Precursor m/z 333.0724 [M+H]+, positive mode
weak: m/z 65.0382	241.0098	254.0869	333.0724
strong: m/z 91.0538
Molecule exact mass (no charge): 332.0653. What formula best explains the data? C16H16N2O2S2. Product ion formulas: 91.0538 C7H7+. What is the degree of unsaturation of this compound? 10. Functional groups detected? sulfone, benzene ring, thiazole. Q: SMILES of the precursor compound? CN(Cc1ccccc1)c1nc2c(S(C)(=O)=O)cccc2s1. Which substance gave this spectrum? N-benzyl-4-methanesulfonyl-N-methyl-1,3-benzothiazol-2-amine. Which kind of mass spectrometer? Orbitrap ID-X. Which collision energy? NCE 45.
